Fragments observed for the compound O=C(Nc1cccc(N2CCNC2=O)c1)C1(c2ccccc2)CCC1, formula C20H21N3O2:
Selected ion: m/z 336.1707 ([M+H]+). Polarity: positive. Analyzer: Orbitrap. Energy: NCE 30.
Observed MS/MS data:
117.070[0.31] / 131.086[0.34] / 177.090[0.05] / 178.098[1.00] / 230.093[0.09] / 290.129[0.11] / 318.161[0.07] / 336.171[0.16]
